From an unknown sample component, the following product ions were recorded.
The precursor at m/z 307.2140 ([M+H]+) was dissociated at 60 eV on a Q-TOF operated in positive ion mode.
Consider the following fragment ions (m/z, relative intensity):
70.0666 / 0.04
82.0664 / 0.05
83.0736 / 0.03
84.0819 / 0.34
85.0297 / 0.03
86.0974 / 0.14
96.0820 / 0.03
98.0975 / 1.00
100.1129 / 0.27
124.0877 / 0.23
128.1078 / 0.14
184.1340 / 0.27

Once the [M+H]+ adduct is accounted for, M = 307.2140 - 1.0073 = 306.2067 Da.
The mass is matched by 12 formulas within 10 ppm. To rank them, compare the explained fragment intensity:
C13H27FN4O3 0.0 ppm, 100%
C14H31N2O3P -1.7 ppm, 100%
C16H26N4O2 +3.7 ppm, 100%
C9H23FN10O +8.8 ppm, 99%
C9H26N10S +1.5 ppm, 94%
Tied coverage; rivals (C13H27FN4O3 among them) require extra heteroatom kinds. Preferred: C16H26N4O2, +3.7 ppm, RDBE 6.
Assign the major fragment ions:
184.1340 C10H18NO2+, loss of C6H9N3
124.0877 C6H10N3+, loss of C10H17NO2
100.1129 C6H14N+, loss of C10H13N3O2
98.0975 C6H12N+, loss of C10H15N3O2
84.0819 C5H10N+, loss of C11H17N3O2
Bond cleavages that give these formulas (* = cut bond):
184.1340 *CN1CC(C)(C)OC2(CCOC2)C1
124.0877 *c1nnc(C2CC2)n1C
So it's Cn1c(CN2CC(C)(C)OC3(CCOC3)C2)nnc1C1CC1, which fits C16H26N4O2.
